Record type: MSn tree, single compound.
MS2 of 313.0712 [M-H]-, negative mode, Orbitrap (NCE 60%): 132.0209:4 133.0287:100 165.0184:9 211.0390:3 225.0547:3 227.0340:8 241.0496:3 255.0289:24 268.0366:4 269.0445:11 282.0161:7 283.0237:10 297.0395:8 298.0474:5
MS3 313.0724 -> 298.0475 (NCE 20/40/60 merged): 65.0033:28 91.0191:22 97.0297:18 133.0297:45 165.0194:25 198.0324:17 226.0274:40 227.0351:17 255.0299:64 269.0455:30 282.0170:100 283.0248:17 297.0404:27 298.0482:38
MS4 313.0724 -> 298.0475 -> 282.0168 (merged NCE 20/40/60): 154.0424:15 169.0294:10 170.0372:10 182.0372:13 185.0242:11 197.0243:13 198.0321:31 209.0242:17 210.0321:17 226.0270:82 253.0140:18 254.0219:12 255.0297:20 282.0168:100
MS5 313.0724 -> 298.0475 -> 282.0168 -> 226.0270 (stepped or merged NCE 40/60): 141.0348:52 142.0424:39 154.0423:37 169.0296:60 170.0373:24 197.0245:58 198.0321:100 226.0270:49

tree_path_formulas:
C17H13O6- -(CH3)-> C16H10O6- -(CH4)-> C15H6O6- -(C2O2)-> C13H6O4-
Elemental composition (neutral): C17H14O6. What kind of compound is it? Phenylpropanoids and polyketides / Flavonoids. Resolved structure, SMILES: COc1cc(OC)c2c(=O)cc(-c3ccc(O)c(O)c3)oc2c1. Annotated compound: 5,7-Dimethoxyluteolin.
